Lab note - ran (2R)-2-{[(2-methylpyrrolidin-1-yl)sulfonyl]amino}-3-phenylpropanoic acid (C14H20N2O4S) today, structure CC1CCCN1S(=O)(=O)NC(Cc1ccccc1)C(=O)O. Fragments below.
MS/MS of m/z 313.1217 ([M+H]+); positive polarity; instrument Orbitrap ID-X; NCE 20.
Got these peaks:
84.0803 5 C5H10N+
120.0803 100 C8H10N+
148.0422 6 C5H10NO2S+
267.1162 19 C13H19N2O2S+
313.1216 3 C14H21N2O4S+
